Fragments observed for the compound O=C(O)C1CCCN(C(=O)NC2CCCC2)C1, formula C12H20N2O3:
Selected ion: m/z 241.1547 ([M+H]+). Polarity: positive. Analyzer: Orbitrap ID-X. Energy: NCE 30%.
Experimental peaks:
strong (>30%): 112.075 [C6H10NO+] 130.086 [C6H12NO2+]
medium (5-30%): 84.080 [C5H10N+]
weak (<5%): 69.069 [C5H9+] 155.081 [C7H11N2O2+] 223.144 [C12H19N2O2+] 241.154 [C12H21N2O3+]
